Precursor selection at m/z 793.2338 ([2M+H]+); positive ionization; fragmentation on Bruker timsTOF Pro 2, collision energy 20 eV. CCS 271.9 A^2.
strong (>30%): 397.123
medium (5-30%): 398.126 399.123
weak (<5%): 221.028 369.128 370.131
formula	C21H20N2O4S
groups	lactam; methoxy; sulfonamide; benzene ring; piperazine
smiles	c12ccccc1c(OC)ccc2S(=O)(=O)N1CCNC(=O)C1c1ccccc1
